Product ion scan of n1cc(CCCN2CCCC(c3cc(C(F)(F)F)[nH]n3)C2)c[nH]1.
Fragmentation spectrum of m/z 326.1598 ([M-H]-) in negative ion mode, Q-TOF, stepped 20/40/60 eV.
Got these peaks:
high [> 30 %]: 286.149 [C15H17FN5-], 326.161 [C15H19F3N5-]. mid [5–30 %]: 161.034 [C6H4F3N2-], 259.138, 306.155 [C15H18F2N5-]. low [≤ 5 %]: 149.040, 202.062 [C8H7F3N3-], 203.080 [C9H10F3N2-], 218.091 [C9H11F3N3-], 238.135, 240.126, 266.141 [C15H16N5-].
